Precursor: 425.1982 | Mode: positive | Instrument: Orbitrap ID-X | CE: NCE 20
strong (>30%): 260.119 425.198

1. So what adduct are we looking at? [M+H]+
2. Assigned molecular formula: C23H25FN4O3
3. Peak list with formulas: 260.119 C14H15FN3O+
4. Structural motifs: amide, tertiary amine, benzene ring, piperidine, aryl fluoride
5. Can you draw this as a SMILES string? CCOc1ccccc1NC(=O)CN1CCC(c2nnc(-c3ccc(F)cc3)o2)CC1
